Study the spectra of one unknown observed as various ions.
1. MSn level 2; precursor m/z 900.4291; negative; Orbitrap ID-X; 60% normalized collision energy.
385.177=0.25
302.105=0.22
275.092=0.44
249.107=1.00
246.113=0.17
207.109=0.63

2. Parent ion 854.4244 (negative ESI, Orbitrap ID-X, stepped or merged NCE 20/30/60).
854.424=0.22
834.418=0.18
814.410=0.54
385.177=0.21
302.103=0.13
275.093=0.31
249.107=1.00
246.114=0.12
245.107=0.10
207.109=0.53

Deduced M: 855.4309 from 900.4291 as [M+HCOO]-; 855.4317 from 854.4244 as [M-H]-.
{"formula": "C46H52BF2N11O3", "fragments": "from the [M+HCOO]- precursor, 302.105 C17H12N5O-", "smiles": "Cc1cc(C)n2c1C=C1C=CC(CCC(=O)NCCN3CCN(CC=CC(=O)N4CCCC(n5nc(-c6ccc(Oc7ccccc7)cc6)c6c(N)ncnc65)C4)CC3)=[N+]1[B-]2(F)F"}
